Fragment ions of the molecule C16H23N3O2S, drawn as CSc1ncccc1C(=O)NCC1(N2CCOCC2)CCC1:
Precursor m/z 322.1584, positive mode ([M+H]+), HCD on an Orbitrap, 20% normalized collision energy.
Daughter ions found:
BEGIN PEAKS
88.0755 2 "C4H10NO+"
152.0164 14 "C7H6NOS+"
154.1223 2 "C9H16NO+"
235.0902 27 "C12H15N2OS+"
322.1586 100 "C16H24N3O2S+"
END PEAKS
